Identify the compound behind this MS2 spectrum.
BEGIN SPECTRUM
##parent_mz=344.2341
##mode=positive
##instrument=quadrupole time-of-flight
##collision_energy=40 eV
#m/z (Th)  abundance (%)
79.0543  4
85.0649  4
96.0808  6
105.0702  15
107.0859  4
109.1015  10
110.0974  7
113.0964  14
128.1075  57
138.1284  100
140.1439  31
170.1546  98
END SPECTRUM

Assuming [M+H]+, what neutral mass results? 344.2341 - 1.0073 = 343.2268 Da.
20 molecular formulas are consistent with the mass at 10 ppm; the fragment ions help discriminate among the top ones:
C17H30FN3O3 -0.9 ppm, 98%
C18H34NO3P -2.4 ppm, 98%
C20H29N3O2 +2.5 ppm, 98%
Result: C20H29N3O2 (+2.5 ppm, RDBE 8). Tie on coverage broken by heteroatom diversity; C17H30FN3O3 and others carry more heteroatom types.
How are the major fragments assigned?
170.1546 C10H20NO+, loss of C10H10N2O
140.1439 C9H18N+, loss of C11H12N2O2
138.1284 C9H16N+, loss of C11H14N2O2
128.1075 C7H14NO+, loss of C13H16N2O
113.0964 C7H13O+, loss of C13H17N3O
109.1015 C8H13+, loss of C12H17N3O2
105.0702 C8H9+, loss of C12H21N3O2
Q: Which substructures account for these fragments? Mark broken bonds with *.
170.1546 *CN1CCCC1(CCC)COC
140.1439 *CN1CCCC1(C*)CCC
138.1284 *CN1CCCC1(C*)CCC
113.0964 *CC(*)(CCC)COC
Spectrum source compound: CCCC1(COC)CCCN1Cc1nc(Cc2ccccc2C)no1, C20H29N3O2.
Be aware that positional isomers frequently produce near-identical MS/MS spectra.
